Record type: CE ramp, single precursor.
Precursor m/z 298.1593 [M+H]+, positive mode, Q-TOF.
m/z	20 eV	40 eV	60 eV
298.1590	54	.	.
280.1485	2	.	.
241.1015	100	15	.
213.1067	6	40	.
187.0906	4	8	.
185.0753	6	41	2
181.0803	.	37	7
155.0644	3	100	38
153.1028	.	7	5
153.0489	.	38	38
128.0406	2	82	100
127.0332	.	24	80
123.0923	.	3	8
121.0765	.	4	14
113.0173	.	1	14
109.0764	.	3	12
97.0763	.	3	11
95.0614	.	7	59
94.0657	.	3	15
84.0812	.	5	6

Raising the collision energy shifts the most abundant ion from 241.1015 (C11H17N2O2S+) to 128.0406 (C5H8N2S+).
{"fragments": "241.1015 C11H17N2O2S+, 213.1067 C10H17N2OS+, 185.0753 C8H13N2OS+, 181.0803 C9H13N2S+, 155.0644 C7H11N2S+, 153.0489 C7H9N2S+, 128.0406 C5H8N2S+, 127.0332 C5H7N2S+", "formula": "C14H23N3O2S", "smiles": "COCCn1c(SC(C)C(=O)NC2CC2)nc(C)c1C"}
